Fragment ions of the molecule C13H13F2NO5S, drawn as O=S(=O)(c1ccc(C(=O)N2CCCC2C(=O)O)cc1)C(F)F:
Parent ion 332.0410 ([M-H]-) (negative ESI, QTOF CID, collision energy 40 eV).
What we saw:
{"peakList": [[139.994,1.00],[114.967,0.85],[191.000,0.80],[141.002,0.60],[181.020,0.44],[208.044,0.29],[180.013,0.24],[232.024,0.16],[133.054,0.11],[236.039,0.05],[260.056,0.04],[172.077,0.03]]}
